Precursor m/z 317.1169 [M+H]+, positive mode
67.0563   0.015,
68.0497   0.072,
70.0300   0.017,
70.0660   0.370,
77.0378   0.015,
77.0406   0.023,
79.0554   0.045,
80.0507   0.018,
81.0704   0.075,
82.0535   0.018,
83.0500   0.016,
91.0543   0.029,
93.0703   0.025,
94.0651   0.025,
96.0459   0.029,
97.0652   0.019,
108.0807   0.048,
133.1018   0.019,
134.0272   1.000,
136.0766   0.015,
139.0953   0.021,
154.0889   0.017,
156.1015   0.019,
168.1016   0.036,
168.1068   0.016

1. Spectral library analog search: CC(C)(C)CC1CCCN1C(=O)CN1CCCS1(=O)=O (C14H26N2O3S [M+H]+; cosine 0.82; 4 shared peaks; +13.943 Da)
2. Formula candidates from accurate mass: C11H14F2N6O3 (+0.2 ppm), C21H16O3 (-1.0 ppm), C13H20N2O5S (+1.0 ppm), C15H22Cl2N2O (-4.1 ppm), C19H15F3O (+6.7 ppm); 61 CHNOPSFCl formulas within 10 ppm
3. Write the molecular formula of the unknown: C13H20N2O5S
4. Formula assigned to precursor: C13H21N2O5S+
5. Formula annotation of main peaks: 134.0272 C4H8NO2S+; 108.0807 C7H10N+; 81.0704 C6H9+; 70.0660 C4H8N+; 68.0497 C4H6N+
6. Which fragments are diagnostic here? 70.0660 = pyrrolinium (proline/pyrrolidine immonium)
7. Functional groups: carboxylic acid; amide; sulfonamide; pyrrolidine
8. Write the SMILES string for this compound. O=C(O)C1CN(C(=O)CN2CCCS2(=O)=O)CC1C1CC1
9. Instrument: Bruker timsTOF Pro 2
10. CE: 60 eV
11. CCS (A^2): 172.1
